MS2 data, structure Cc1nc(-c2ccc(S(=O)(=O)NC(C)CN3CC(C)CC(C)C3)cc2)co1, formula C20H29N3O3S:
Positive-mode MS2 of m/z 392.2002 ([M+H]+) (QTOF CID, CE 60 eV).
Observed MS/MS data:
69.0702 : 0.05 C5H9+, 70.0649 : 0.02 C4H8N+, 72.0813 : 0.03 C4H10N+, 83.0856 : 0.09 C6H11+, 86.0964 : 0.03 C5H12N+, 89.0389 : 0.18, 97.1018 : 0.04 C7H13+, 103.0547 : 0.03, 110.0970 : 0.03 C7H12N+, 112.1122 : 0.05 C7H14N+, 114.1281 : 0.05 C7H16N+, 116.0498 : 0.06 C8H6N+, 117.0338 : 0.11, 124.1127 : 0.06 C8H14N+, 126.1280 : 0.32 C8H16N+, 130.0657 : 0.03 C9H8N+, 146.0602 : 0.12 C9H8NO+, 154.1595 : 0.40 C10H20N+, 158.0605 : 1.00 C10H8NO+, 174.0548 : 0.06.
CCS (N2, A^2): 198.0
